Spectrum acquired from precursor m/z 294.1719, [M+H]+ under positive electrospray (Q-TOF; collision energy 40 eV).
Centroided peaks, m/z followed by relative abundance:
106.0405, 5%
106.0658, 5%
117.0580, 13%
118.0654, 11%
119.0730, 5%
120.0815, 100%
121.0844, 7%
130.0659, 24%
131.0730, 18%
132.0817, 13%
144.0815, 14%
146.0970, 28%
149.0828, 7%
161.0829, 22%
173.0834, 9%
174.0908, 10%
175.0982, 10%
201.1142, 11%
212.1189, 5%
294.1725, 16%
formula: C17H19N5
name: 2-ethyl-6-[3-(pyridin-4-yl)piperidin-1-yl]pyrimidine-4-carbonitrile
smiles: C1CCC(c2ccncc2)CN1c1cc(C#N)nc(CC)n1
